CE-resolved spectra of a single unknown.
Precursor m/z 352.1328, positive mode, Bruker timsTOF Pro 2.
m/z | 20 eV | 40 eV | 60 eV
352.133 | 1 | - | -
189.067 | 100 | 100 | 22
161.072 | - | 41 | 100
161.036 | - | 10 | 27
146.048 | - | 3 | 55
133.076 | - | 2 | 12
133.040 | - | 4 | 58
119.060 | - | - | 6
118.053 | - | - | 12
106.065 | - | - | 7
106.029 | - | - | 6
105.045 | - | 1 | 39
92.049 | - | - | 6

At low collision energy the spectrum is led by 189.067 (C10H9N2O2+); at high energy, 161.072 (C9H9N2O+) takes over.
Adduct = [M+H]+
Fragments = 189.067 C10H9N2O2+; 161.072 C9H9N2O+; 146.048 C8H6N2O+; 133.076 C8H9N2+; 133.040 C7H5N2O+; 118.053 C7H6N2+; 105.045 C6H5N2+
Formula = C16H21N3O4S
Smiles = CCn1c(=O)[nH]c2ccc(C(=O)N3CC(C)S(=O)(=O)C(C)C3)cc21
